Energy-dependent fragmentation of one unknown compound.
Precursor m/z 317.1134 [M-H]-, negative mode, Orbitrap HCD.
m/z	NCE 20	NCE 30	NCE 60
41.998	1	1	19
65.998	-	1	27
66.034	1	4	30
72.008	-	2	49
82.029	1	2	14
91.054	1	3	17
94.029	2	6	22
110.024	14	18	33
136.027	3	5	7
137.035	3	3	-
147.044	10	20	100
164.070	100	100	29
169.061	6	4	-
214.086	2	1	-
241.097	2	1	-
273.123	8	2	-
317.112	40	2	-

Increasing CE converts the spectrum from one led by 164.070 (C9H10NO2-) to one led by 147.044 (C9H7O2-).
fragments: 164.070 C9H10NO2-; 147.044 C9H7O2-; 110.024 C5H4NO2-; 94.029 C5H4NO-; 91.054 C7H7-; 82.029 C4H4NO-; 72.008 C2H2NO2-; 66.034 C4H4N-
formula: C16H18N2O5
smiles: C(Cc1cc(OC)no1)C(=O)NC(Cc1ccccc1)C(=O)O
